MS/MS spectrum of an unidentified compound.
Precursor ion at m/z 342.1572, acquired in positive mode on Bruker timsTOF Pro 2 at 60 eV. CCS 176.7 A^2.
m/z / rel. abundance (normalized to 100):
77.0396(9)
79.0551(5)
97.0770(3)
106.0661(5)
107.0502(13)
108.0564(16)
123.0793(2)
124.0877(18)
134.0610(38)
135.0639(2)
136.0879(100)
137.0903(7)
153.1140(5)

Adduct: [M+H]+
Formula: C17H19N5O3
Smiles: C1Oc2ccccc2N(CC(=O)NCCc2nnc3n2CCC3)C1=O
Name: 2-(3-oxo-3,4-dihydro-2H-1,4-benzoxazin-4-yl)-N-(2-{5H,6H,7H-pyrrolo[2,1-c][1,2,4]triazol-3-yl}ethyl)acetamide
